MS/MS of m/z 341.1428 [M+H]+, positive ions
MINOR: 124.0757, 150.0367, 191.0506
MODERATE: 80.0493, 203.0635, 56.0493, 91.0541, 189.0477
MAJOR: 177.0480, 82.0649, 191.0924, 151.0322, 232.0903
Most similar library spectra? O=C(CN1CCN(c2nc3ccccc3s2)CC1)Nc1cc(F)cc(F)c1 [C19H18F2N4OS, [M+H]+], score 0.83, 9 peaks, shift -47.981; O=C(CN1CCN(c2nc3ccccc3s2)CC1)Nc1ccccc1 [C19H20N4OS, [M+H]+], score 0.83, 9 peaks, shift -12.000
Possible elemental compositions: C18H20N4OS (-0.8 ppm), C15H18F2N4O3 (+2.4 ppm), C13H24O10 (-4.2 ppm); 31 CHNOPSFCl formulas within 5 ppm
Give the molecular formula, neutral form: C18H20N4OS
Major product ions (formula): 177.0480 C9H9N2S+, 151.0322 C7H7N2S+, 82.0649 C5H8N+
m/z 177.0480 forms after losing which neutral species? C9H12N2O
In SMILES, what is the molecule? n1oc(C2CC2)cc1CN1CCN(c2nc3ccccc3s2)CC1
Instrument: Orbitrap ID-X
Which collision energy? NCE 45
